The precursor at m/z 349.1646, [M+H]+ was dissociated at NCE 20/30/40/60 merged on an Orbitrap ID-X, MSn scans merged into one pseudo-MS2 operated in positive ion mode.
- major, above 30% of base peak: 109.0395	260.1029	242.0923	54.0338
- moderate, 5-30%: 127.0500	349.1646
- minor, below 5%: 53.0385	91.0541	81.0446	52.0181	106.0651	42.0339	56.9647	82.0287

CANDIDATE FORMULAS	C19H24O6 (+0.1 ppm), C15H21ClN8 (-1.3 ppm), C20H28OS2 (-2.4 ppm), C12H21F5N4O2 (-3.3 ppm), C20H20N4O2 (-3.7 ppm); 32 CHNOPSFCl formulas within 5 ppm
FORMULA	C20H20N4O2
FRAGMENTS	242.0923 C13H12N3O2+, 109.0395 C5H5N2O+
SMILES	Cc1ccccc1NC(=O)c1cc(C(=O)Nc2ccccc2C)n(C)n1
